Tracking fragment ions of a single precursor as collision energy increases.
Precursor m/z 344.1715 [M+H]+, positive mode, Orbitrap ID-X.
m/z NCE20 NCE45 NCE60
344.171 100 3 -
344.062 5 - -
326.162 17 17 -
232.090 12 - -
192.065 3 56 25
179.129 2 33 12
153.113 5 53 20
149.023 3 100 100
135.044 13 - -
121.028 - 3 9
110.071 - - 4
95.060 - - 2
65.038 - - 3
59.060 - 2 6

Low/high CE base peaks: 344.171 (C17H22N5O3+) / 149.023 (C8H5O3+).
fragments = 326.162 C17H20N5O2+, 192.065 C10H10NO3+, 179.129 C9H15N4+, 153.113 C7H13N4+, 149.023 C8H5O3+, 135.044 C8H7O2+
formula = C17H21N5O3
smiles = CCNc1cc(NCCNC(=O)c2ccc3c(c2)OCO3)nc(C)n1
